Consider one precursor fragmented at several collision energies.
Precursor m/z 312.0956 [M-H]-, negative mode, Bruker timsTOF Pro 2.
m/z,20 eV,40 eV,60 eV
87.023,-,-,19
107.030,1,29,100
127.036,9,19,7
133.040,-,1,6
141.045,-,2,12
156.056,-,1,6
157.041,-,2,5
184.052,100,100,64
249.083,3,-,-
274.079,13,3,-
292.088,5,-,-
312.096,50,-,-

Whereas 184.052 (C10H6N3O-) is the most intense fragment under gentle conditions, 107.030 (C7H4F-) prevails under harsh ones.
FRAGMENTS: 274.079 C17H9FN3-; 184.052 C10H6N3O-; 141.045 C9H5N2-; 127.036 C7H5F2-; 107.030 C7H4F-; 87.023 C7H3-
FORMULA: C17H13F2N3O
SMILES: n1cc[nH]c1-c1ccccc1NC(=O)c1cc(F)c(C)cc1F
